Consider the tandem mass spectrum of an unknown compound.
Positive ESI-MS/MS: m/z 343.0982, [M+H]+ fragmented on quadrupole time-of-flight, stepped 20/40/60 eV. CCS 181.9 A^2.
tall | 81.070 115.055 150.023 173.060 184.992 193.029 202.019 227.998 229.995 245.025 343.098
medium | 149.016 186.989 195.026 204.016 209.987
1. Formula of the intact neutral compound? C16H20Cl2N2O2
2. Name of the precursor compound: 5,7-dichloro-N-(oxepan-4-yl)-1,2,3,4-tetrahydroisoquinoline-2-carboxamide
3. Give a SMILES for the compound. O=C(NC1CCCOCC1)N1CCc2c(Cl)cc(Cl)cc2C1
